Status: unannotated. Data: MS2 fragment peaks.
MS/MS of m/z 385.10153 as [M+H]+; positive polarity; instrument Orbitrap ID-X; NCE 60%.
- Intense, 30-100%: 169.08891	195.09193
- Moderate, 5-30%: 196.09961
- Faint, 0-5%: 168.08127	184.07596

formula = C20H17FN2O3S
smiles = COc1ccc(F)cc1S(=O)(=O)N1CCc2cc(-c3ccncc3)ccc21
